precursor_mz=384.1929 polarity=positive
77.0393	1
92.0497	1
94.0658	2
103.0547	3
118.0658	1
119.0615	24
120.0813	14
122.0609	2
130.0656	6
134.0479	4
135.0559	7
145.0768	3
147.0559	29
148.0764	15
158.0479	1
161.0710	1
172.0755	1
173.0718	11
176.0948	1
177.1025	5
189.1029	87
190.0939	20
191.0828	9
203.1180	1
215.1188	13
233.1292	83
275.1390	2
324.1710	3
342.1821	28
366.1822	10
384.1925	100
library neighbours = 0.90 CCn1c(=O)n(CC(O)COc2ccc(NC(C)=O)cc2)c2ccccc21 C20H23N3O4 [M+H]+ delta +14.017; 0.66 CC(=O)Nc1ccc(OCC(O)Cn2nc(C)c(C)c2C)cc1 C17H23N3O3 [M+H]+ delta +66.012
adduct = [M+H]+
neutral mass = 383.1845
formula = C21H25N3O4
smiles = CCCn1c(=O)n(CC(O)COc2ccc(NC(C)=O)cc2)c2ccccc21
instrument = Bruker timsTOF Pro 2
collision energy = 20/40/60 eV combined
ccs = 184.1
